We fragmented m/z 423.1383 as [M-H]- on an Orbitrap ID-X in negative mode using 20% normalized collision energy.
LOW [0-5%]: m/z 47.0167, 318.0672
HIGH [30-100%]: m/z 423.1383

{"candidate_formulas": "C15H25F5N2O4S (+0.1 ppm), C23H24N2O4S (-0.2 ppm), C11H24F4N8OS2 (+1.2 ppm), C17H25N6O3PS (+2.2 ppm); 108 CHNOPSFCl formulas within 5 ppm", "formula": "C23H24N2O4S", "name": "N-{4-[(dimethylamino)sulfonyl]phenyl}-4-(2-phenylethoxy)benzamide", "smiles": "CN(C)S(=O)(=O)c1ccc(NC(=O)c2ccc(OCCc3ccccc3)cc2)cc1"}
